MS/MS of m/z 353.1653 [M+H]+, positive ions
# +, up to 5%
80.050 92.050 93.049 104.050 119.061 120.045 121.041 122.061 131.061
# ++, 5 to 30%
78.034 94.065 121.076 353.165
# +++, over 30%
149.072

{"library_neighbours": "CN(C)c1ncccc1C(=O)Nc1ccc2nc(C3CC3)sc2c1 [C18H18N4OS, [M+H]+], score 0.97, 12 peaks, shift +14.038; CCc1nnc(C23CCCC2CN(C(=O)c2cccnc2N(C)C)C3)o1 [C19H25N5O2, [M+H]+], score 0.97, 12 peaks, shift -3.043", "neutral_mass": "352.1569", "formula": "C16H24N4O3S", "fragments": "149.072 C8H9N2O+, 121.076 C7H9N2+, 78.034 C5H4N+", "smiles": "CN(C)c1ncccc1C(=O)N1CC(S(=O)(=O)NC2CCCC2)C1", "name": "N-cyclopentyl-1-[2-(dimethylamino)pyridine-3-carbonyl]azetidine-3-sulfonamide", "instrument": "Bruker timsTOF Pro 2", "collision_energy": "stepped 20/40/60 eV", "ccs": "188.3"}
